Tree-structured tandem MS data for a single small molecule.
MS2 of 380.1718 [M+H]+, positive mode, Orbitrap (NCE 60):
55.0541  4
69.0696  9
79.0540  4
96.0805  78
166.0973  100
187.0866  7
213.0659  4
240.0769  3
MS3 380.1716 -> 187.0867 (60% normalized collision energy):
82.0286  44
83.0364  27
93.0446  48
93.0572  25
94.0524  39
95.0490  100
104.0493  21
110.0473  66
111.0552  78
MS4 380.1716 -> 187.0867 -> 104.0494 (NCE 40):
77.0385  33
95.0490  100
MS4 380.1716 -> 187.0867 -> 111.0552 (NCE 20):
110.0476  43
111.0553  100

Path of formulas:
C20H22N5O3+ -(C9H11N3O2)-> C11H11N2O+ -(C6H4)-> C5H7N2O+
Provide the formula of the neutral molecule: C20H21N5O3. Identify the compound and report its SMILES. O=C(Cn1nc2n(c1=O)CCCCC2)Nc1cnccc1Oc1ccccc1.
